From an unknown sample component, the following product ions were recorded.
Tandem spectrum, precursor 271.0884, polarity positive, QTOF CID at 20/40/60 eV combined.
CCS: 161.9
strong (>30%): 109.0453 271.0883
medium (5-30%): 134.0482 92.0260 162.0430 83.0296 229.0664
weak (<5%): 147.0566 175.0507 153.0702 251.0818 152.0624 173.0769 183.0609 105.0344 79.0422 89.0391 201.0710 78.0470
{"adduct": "[M+H]+", "formula": "C15H11FN2O2", "smiles": "Fc1ccc(COc2cccc(-c3nnco3)c2)cc1"}
